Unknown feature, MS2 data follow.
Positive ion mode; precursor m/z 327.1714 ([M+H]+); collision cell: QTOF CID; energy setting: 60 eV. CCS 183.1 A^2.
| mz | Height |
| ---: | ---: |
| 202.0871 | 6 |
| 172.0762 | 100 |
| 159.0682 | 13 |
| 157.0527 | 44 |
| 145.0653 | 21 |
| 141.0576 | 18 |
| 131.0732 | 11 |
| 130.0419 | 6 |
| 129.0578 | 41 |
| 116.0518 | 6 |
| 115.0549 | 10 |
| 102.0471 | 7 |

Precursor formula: C19H23N2O3+. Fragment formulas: 172.0762 C11H10NO+; 159.0682 C10H9NO+; 157.0527 C10H7NO+; 141.0576 C10H7N+; 129.0578 C9H7N+. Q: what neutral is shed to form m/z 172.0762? C8H13NO2. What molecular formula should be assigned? C19H22N2O3. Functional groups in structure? amide, methoxy, benzene ring, pyridine, pyrrolidine. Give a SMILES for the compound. COc1ccc2cc(C(=O)N3CCC4(CCOC4)C3)c(C)nc2c1.
